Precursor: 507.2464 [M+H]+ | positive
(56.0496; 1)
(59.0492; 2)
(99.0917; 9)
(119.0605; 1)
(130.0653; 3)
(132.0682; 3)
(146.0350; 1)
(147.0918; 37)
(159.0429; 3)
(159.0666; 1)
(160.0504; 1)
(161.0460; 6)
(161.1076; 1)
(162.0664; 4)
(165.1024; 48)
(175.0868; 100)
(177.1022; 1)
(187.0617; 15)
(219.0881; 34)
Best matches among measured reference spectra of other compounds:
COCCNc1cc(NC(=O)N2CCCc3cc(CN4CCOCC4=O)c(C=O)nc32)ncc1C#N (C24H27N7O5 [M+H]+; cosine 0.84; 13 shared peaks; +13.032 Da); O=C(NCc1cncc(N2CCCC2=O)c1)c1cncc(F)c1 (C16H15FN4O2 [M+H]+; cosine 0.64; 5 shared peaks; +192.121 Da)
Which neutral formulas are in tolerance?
C27H33F3N2O4 (-0.2 ppm), C25H30N8O4 (+0.2 ppm), C16H39ClN8O6S (-2.1 ppm), C20H40ClFN2O9 (-3.0 ppm), C17H41Cl2N8O3P (-4.9 ppm); 136 CHNOPSFCl formulas within 5 ppm
Molecular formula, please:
C25H30N8O4
From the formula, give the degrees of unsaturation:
15
Q: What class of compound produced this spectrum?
Organoheterocyclic compounds > Diazanaphthalenes > Naphthyridines
Key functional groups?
lactam, aldehyde, methoxy, tertiary amine, nitrile, urea, pyridine
Molecule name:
Roblitinib
SMILES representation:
COCCNc1cc(NC(=O)N2CCCc3cc(CN4CCN(C)CC4=O)c(C=O)nc32)ncc1C#N
Instrument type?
Orbitrap ID-X
Which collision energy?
NCE 60
